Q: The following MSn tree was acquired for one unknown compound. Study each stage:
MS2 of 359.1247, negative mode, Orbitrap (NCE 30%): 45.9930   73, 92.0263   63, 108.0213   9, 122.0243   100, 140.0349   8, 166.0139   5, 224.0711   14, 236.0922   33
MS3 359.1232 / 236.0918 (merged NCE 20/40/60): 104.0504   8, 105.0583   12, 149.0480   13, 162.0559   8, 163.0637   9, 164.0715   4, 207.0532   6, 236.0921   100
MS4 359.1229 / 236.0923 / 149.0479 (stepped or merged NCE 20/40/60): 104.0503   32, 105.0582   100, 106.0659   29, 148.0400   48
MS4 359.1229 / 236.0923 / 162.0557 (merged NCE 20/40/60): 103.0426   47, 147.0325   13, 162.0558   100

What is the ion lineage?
C18H19N2O6-, minus C6H5NO2 gives C12H14NO4-, minus C4H7O2 gives C8H7NO2-
C18H19N2O6-, minus C6H5NO2 gives C12H14NO4-, minus C3H6O2 gives C9H8NO2-
Which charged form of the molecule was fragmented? [M-H]-
From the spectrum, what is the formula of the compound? C18H20N2O6
Structure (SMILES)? CCOC(=O)C1=C(C)NC(C)=C(C(=O)OC)C1c1cccc([N+](=O)[O-])c1
Assigned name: nitrendipine
